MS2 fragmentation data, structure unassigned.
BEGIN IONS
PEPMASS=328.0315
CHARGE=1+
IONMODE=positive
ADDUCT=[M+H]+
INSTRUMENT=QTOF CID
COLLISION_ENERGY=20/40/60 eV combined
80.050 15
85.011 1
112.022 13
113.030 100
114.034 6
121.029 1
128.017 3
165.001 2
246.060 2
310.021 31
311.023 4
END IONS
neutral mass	327.0235
formula	C13H13NO5S2
groups	carboxylic acid; phenol; aniline nitrogen; sulfonamide; benzene ring; thiophene
smiles	O=S(=O)(Nc1cscc1C)c1cc(C)cc(C(=O)O)c1O
